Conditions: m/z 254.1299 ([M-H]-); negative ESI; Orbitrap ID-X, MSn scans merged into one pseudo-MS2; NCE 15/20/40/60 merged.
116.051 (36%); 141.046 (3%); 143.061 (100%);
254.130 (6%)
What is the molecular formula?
C15H17N3O
What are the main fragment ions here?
143.061 C9H7N2-
Molecular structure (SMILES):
O=C(Nc1cnc2ccccc2c1)NC1CCCC1
